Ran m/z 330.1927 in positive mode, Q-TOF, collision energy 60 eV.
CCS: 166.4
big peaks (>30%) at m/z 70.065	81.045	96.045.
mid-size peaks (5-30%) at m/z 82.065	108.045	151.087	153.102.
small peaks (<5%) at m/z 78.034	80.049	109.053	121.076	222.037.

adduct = [M+H]+
formula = C17H23N5O2
smiles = CN(C)Cc1cc(OC2CCN(C(=O)Cn3cccn3)C2)ccn1
